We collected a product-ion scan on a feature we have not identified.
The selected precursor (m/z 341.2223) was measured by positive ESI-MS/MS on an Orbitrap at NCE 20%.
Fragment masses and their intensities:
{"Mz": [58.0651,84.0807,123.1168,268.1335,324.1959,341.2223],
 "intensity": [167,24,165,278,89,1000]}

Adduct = [M+H]+
Formula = C21H28N2O2
Smiles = CC1(C)CC(NC(=O)COc2ccc3ccccc3c2)CC(C)(C)N1
